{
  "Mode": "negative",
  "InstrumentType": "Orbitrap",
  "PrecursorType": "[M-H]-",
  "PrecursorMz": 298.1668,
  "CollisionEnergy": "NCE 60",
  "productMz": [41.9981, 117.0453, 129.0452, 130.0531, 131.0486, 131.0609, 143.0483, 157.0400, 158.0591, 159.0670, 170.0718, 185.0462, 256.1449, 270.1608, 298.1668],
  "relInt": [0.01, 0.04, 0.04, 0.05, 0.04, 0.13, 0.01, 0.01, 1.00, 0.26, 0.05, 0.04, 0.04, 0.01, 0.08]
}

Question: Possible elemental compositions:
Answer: C16H29NS2 (-0.2 ppm), C12H26FNO6 (-1.1 ppm), C16H21N5O (-1.8 ppm), C15H25NO5 (+2.7 ppm), C13H27F2NO2S (+3.4 ppm); 8 CHNOPSFCl formulas within 5 ppm
Question: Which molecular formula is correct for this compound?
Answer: C16H21N5O
Question: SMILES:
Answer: O=C(CCC1CCNCC1)Nc1ccc(-c2ncn[nH]2)cc1
